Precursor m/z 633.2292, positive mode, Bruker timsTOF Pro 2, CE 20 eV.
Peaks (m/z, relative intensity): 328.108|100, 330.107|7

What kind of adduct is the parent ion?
[2M+Na]+
What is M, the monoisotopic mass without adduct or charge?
305.1198
Anyone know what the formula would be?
C15H19N3O2S
